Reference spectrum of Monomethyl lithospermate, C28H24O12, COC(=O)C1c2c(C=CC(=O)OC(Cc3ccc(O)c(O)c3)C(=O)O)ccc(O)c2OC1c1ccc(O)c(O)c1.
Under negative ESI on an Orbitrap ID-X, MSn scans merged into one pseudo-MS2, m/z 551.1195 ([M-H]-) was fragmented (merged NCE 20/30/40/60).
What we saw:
strong (>30%): 109.0294 [C6H5O2-] 231.0290 [C12H7O5-] 321.0386 [C18H9O6-] 353.0644 [C19H13O7-]
medium (5-30%): 72.9928 [C2HO3-] 116.0267 [C8H4O-] 135.0450 [C8H7O2-] 144.0216 [C9H4O2-] 172.0164 [C10H4O3-] 185.0240 [C11H5O3-] 197.0450 [C9H9O5-] 200.0110 [C11H4O4-] 221.0601 [C15H9O2-] 248.0468 [C16H8O3-] 249.0546 [C16H9O3-] 265.0494 [C16H9O4-] 277.0492 [C17H9O4-] 293.0442 [C17H9O5-] 295.0596 [C17H11O5-] 339.0488 [C18H11O7-]
